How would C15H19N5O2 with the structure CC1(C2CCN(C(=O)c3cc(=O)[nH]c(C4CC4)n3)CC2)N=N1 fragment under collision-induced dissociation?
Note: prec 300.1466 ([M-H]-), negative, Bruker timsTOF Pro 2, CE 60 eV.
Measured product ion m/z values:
66.0340 100
135.0568 60
133.0414 39
65.9977 30
93.0087 27
134.0474 25
190.0646 14
106.0679 9
109.0393 9
190.0603 8
120.0449 6
160.0728 5
